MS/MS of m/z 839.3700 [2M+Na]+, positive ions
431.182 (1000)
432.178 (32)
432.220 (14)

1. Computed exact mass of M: 408.1910
2. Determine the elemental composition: C21H24N6O3
3. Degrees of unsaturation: 13
4. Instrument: Bruker timsTOF Pro 2
5. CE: 60 eV
6. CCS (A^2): 269.3
